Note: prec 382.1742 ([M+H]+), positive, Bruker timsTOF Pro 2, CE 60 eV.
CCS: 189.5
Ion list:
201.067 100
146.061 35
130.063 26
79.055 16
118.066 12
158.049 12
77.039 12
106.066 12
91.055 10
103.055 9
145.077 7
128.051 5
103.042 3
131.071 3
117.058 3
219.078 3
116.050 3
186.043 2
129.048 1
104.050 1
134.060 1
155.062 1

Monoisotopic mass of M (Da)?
381.1664
Determine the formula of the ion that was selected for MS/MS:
C19H23F3N3O2+
Suggest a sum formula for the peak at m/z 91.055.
C7H7+
Proposed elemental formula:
C19H22F3N3O2
Structure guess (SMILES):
Cc1ccc(-n2[nH]c(C(=O)N3CCC(C(F)(F)F)C(C)(C)C3)cc2=O)cc1
